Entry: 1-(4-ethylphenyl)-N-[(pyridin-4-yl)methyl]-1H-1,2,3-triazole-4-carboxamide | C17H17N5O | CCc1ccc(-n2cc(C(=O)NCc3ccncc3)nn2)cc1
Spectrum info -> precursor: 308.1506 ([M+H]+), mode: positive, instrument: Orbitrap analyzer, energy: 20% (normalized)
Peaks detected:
[93.0572, 0.149] [107.0602, 0.196] [109.0758, 0.054] [135.0551, 0.093] [146.0963, 0.060] [149.0708, 0.050] [172.0757, 0.164] [174.0913, 0.076] [237.1387, 0.093] [263.1179, 0.040] [280.1446, 0.175] [308.1504, 1.000]
